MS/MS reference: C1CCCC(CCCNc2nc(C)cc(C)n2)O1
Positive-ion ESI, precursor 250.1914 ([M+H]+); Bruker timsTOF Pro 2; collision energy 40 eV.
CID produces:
strong (>30%): 136.0873
medium (5-30%): 67.0547 71.0496 81.0704 107.0607 124.0872
weak (<5%): 79.0546 85.0655 94.0654 109.0765 109.1016 127.1121 250.1914
CCS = 157.0
